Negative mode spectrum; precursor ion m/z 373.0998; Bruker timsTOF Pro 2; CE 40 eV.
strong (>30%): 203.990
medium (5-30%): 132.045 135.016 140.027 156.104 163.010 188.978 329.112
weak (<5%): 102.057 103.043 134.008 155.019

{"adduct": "[M-H]-", "formula": "C16H23ClN2O4S", "smiles": "CCN(CC(=O)O)C1CCN(S(=O)(=O)c2cccc(C)c2Cl)CC1"}
